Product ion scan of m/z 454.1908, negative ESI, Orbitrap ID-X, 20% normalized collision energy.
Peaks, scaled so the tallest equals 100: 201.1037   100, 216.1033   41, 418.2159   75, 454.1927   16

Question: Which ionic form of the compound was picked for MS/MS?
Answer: [M+Cl]-
Question: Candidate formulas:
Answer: C18H35ClN5O2P (-0.7 ppm), C25H29N3O3 (+1.2 ppm), C17H30F5N3O3 (+1.6 ppm), C24H34ClNO3 (-3.2 ppm), C18H26FN9O2 (+4.9 ppm); 44 CHNOPSFCl formulas within 5 ppm
Question: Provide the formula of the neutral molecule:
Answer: C25H29N3O3
Question: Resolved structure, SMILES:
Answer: CC(C)c1ccc(NC(=O)C2CC(=O)N(c3cccc(NC(=O)C4CCC4)c3)C2)cc1
Question: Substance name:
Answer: 1-(3-CYCLOBUTANEAMIDOPHENYL)-5-OXO-N-[4-(PROPAN-2-YL)PHENYL]PYRROLIDINE-3-CARBOXAMIDE
